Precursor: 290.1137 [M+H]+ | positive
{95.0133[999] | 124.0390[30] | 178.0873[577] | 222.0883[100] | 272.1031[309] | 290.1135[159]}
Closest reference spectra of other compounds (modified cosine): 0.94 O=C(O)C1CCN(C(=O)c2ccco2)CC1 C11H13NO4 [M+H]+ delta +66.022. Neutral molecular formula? C14H15N3O4. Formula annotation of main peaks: 272.1031 C14H14N3O3+, 222.0883 C10H12N3O3+, 178.0873 C10H12NO2+, 124.0390 C6H6NO2+, 95.0133 C5H3O2+. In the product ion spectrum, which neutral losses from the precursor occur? H2O (water) to 272.1031. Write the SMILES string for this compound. C1CCN(C(=O)c2ccco2)CC1n1cc(C(=O)O)cn1. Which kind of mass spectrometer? Bruker timsTOF Pro 2. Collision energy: stepped 20/40/60 eV. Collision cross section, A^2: 163.3.
